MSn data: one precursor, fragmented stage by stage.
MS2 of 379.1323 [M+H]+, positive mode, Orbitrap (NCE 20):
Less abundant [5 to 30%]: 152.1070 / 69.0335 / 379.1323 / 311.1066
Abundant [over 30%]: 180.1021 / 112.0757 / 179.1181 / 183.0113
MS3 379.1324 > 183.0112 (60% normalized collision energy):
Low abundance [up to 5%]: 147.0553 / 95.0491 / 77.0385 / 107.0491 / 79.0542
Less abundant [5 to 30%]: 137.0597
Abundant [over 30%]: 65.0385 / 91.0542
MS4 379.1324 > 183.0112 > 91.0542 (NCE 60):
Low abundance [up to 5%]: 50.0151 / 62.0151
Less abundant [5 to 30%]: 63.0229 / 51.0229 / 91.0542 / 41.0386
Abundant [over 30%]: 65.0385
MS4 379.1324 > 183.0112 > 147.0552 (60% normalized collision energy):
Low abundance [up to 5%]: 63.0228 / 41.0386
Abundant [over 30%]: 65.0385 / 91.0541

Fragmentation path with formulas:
C18H23N2O5S+ -(C10H16N2O2)-> C8H7O3S+ -(CO3S)-> C7H7+
What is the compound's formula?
C18H22N2O5S
Suggested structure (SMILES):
O=C(NS(=O)(=O)c1ccc2c(c1)CCO2)C1CCN(C(=O)C2CC2)CC1
